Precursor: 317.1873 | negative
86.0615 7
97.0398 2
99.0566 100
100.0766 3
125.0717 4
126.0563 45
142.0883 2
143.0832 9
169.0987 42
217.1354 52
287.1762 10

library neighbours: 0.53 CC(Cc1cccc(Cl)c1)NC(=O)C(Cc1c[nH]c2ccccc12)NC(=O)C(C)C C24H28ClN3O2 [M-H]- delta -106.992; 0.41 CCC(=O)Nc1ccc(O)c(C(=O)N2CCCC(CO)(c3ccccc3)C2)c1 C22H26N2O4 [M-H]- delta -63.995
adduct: [M-H]-
formula: C18H26N2O3
precursor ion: C18H25N2O3-
rdbe: 7
smiles: Cc1ccccc1C1CC(NC(=O)C(CO)NC(=O)C(C)C)C1
instrument: Bruker timsTOF Pro 2
collision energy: 40 eV
ccs: 191.2
